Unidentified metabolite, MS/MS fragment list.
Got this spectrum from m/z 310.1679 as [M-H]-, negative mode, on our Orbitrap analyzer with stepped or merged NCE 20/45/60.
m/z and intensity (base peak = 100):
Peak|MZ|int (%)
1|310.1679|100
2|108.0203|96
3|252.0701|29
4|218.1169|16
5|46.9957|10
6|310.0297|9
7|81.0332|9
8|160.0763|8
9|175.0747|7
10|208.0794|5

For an [M-H]- ion, the uncharged species has mass 310.1679 + 1.0073 = 311.1752 Da.
Exam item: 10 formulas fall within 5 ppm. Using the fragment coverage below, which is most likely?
C9H23ClFN9 +0.9 ppm, 67%
C17H21N5O +1.8 ppm, 75%
C14H22FN5O2 -1.9 ppm, 75%
Candidate C17H21N5O preferred (+1.8 ppm, RDBE 10); candidates such as C14H22FN5O2 achieve the same coverage only with more heteroatom kinds.
Fragment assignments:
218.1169 C11H14N4O-, loss of C6H6N
175.0747 C9H9N3O-, loss of C8H11N2
108.0203 C4H2N3O-, loss of C13H18N2
81.0332 C3H3N3-, loss of C14H17N2O
Substructure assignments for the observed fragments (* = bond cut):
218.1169 *n1cc(NC(=O)C2CC3CC(N)C3C2)cn1
108.0203 *C(=O)Nc1cnn(*)c1
81.0332 *Nc1cnn(*)c1
Solution: rac-(1R,5R,6S)-6-amino-N-{1-[(pyridin-3-yl)methyl]-1H-pyrazol-4-yl}bicyclo[3.2.0]heptane-3-carboxamide (C17H21N5O), SMILES NC1CC2CC(C(=O)Nc3cnn(Cc4cccnc4)c3)CC12.
